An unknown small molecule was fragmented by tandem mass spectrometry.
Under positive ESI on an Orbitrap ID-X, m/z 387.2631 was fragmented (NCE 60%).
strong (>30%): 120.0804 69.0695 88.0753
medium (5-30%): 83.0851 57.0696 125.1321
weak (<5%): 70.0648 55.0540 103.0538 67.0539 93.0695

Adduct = [M+H]+
Formula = C23H34N2O3
Smiles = CC(C)C1CCC(C(=O)NC(Cc2ccccc2)C(=O)N2CCOCC2)CC1
